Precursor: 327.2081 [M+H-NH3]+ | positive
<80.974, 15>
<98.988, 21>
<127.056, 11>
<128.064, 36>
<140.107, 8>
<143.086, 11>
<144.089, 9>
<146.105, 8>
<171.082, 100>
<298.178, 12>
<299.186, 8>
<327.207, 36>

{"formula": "C20H29N3O2", "groups": "amide; primary amine; secondary amine; benzene ring; morpholine", "smiles": "C(=O)(c1ccc2c(c1)C(CN)CCC2)N1CC(C)(C)OC2(CNC2)C1", "instrument": "Bruker timsTOF Pro 2", "collision_energy": "stepped 20/40/60 eV", "ccs": "163.4"}
